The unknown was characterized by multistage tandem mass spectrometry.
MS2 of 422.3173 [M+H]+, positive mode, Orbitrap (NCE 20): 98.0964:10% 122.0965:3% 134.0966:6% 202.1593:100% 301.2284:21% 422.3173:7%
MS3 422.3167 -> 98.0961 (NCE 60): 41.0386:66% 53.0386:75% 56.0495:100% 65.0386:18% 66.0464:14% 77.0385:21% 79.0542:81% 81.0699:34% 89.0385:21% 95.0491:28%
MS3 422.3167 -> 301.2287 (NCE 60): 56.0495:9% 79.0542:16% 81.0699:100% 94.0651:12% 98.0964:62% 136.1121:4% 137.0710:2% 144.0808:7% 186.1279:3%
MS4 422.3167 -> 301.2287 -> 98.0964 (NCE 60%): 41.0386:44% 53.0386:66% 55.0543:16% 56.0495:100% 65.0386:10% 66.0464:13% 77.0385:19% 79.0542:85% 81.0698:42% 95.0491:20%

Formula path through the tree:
C27H40N3O+ -(C21H28N2O)-> C6H12N+
C27H40N3O+ -(C8H11N)-> C19H29N2O+ -(C13H17NO)-> C6H12N+
FORMULA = C27H39N3O
NAME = Nevanimibe
SMILES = CC(C)c1cccc(C(C)C)c1NC(=O)NCC1(c2ccc(N(C)C)cc2)CCCC1
